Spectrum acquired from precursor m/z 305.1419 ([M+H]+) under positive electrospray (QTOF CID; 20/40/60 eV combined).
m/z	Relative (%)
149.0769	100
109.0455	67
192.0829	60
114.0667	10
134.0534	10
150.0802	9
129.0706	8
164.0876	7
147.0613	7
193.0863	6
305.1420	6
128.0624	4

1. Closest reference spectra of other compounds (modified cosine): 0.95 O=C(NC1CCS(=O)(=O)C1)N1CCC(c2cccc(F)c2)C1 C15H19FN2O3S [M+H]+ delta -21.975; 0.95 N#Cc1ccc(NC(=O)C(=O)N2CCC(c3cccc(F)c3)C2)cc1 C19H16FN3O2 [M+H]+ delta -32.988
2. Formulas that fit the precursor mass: C13H22FN2O3P (-1.9 ppm), C15H17FN4O2 (+3.5 ppm), C15H25FOS2 (+5.1 ppm); 35 CHNOPSFCl formulas within 10 ppm
3. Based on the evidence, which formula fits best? C15H17FN4O2
4. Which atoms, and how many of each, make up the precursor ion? C15H18FN4O2+
5. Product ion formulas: 192.0829 C11H11FNO+; 149.0769 C10H10F+; 134.0534 C9H7F+; 114.0667 C4H8N3O+; 109.0455 C7H6F+
6. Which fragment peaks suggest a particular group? 109.0455 = fluorobenzyl
7. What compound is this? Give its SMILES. Cc1nonc1CNC(=O)N1CCCC1c1cccc(F)c1
